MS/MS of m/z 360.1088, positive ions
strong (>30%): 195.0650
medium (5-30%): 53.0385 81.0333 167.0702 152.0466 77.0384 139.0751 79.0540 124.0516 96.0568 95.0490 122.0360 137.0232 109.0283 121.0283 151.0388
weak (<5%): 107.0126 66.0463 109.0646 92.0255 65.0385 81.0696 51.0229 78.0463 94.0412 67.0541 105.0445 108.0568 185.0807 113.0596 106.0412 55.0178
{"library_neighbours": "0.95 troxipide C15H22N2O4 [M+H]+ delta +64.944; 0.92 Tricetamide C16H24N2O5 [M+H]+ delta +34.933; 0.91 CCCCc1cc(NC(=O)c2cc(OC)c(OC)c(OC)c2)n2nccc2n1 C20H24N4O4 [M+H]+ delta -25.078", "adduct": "[M+H]+", "formula": "C18H17NO7", "fragments": "195.0650 C10H11O4+, 167.0702 C9H11O3+, 152.0466 C8H8O3+, 139.0751 C8H11O2+, 124.0516 C7H8O2+, 122.0360 C7H6O2+, 121.0283 C7H5O2+, 77.0384 C6H5+", "smiles": "COc1cc(C(=O)OCc2cc(-c3ccco3)on2)cc(OC)c1OC", "instrument": "Orbitrap ID-X, MSn scans merged into one pseudo-MS2", "collision_energy": "merged NCE 15/20/40/60"}
